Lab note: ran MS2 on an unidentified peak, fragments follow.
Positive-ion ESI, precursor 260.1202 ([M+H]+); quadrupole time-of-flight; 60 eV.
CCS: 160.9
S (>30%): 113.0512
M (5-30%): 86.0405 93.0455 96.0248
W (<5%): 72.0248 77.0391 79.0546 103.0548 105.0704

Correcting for [M+H]+, the parent compound comes out at 260.1202 - 1.0073 = 259.1129 Da.
15 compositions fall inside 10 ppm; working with C14H14FN3O (+3.2 ppm; RDBE 9).
Peak-by-peak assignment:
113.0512 C5H6FN2+, loss of C9H9NO
96.0248 C5H3FN+, loss of C9H12N2O
In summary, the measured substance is CC(NC(=O)Nc1ccncc1F)c1ccccc1, of composition C14H14FN3O.
